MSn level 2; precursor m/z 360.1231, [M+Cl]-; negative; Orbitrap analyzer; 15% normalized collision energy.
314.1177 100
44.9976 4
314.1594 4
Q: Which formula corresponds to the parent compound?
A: C17H19N5O2
Q: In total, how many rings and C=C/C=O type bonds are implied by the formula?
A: 11
